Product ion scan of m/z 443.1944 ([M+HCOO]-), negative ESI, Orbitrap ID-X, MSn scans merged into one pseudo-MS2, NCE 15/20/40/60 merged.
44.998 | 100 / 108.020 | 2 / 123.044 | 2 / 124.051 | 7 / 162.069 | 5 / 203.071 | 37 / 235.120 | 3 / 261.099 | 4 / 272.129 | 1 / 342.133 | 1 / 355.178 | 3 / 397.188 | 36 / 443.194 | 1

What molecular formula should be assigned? C21H26N4O4. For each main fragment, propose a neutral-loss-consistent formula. 397.188 C21H25N4O4-; 203.071 C12H11O3-; 124.051 C5H6N3O-. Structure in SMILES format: CC(=O)Nc1cnn(C2CCN(C(=O)COc3cccc4c3OC(C)(C)C4)C2)c1.
